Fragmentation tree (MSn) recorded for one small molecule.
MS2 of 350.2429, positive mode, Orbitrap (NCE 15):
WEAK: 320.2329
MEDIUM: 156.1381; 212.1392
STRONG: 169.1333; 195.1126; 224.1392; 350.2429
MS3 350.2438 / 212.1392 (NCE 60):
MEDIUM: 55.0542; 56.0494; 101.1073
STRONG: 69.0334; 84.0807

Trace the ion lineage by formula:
C19H32N3O3+, minus C9H14O gives C10H18N3O2+
Selected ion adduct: [M+H]+
Deduce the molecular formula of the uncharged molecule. C19H31N3O3
Annotated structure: CC(C)(CNC(=O)NC1CCN(C(=O)C2CC2)CC1)C1=CCOCC1
